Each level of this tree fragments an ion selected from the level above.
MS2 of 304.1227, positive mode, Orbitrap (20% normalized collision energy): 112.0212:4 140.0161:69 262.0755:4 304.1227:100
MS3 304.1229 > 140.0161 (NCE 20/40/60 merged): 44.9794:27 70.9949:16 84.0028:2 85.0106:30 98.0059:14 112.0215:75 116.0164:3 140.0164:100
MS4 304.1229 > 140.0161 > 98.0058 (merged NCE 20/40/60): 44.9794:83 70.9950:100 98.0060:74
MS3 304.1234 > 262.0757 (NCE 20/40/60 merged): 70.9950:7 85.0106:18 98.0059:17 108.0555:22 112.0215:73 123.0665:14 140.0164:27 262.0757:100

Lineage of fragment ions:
C14H18N5OS+ -(C3H6)-> C11H12N5OS+
Precursor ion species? [M+H]+
Deduce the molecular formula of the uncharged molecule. C14H17N5OS
Structure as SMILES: c1c(-c2noc(CCc3cscn3)n2)c(C(C)C)nn1C
